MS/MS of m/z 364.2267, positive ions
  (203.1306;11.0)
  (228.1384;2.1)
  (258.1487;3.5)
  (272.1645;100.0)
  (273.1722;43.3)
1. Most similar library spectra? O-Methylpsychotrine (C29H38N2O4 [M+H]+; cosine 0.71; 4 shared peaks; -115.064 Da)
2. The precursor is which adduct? [M+H]+
3. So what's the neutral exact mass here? 363.2198
4. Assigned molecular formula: C24H29NO2
5. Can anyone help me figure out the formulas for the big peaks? 273.1722 C17H23NO2+; 272.1645 C17H22NO2+; 203.1306 C13H17NO+
6. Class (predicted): Quinolines and derivatives / Benzoquinolines
7. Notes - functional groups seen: ketone, benzene ring
8. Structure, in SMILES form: CC1(C)CC(=O)C2=C(C1)NC1=C(C(=O)CC(C)(C)C1)C2Cc1ccccc1
9. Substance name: 9-Benzyl-3,3,6,6-tetramethyl-3,4,6,7,9,10-hexahydro-1,8(2H,5H)-acridinedione
10. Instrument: Orbitrap ID-X
11. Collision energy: NCE 45%
